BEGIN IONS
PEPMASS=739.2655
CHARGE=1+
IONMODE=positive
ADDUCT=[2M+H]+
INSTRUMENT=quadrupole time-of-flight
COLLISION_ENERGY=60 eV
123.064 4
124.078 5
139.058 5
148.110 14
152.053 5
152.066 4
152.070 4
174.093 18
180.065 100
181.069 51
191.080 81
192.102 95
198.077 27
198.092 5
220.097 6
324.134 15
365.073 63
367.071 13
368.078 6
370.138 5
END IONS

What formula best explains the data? C17H18F3N3O3. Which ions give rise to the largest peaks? 220.097 C12H14NO3+; 192.102 C11H14NO2+; 180.065 C9H10NO3+; 152.070 C8H10NO2+; 148.110 C10H14N+. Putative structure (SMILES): Cc1cn(C(C)(C)C(=O)Nc2cccc(CC(=O)O)c2)nc1C(F)(F)F.
